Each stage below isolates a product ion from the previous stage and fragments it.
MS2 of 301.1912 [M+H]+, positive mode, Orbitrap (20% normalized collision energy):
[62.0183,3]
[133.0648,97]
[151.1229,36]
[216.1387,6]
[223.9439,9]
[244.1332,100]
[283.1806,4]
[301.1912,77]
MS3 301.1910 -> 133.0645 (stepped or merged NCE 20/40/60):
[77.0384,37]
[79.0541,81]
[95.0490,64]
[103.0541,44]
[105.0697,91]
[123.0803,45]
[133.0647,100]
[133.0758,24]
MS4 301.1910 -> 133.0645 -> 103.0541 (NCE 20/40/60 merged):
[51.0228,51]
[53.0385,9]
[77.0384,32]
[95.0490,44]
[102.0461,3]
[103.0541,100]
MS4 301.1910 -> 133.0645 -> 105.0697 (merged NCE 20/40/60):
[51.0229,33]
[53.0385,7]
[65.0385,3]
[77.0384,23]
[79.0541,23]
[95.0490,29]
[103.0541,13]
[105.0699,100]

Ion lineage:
C18H25N2O2+ -(C9H16N2O)-> C9H9O+ -(CH2O)-> C8H7+
C18H25N2O2+ -(C9H16N2O)-> C9H9O+ -(CO)-> C8H9+
{"formula": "C18H24N2O2", "name": "N-cyclopropyl-1-(3,5-dimethylbenzoyl)piperidine-3-carboxamide", "smiles": "Cc1cc(C)cc(C(=O)N2CCCC(C(=O)NC3CC3)C2)c1"}
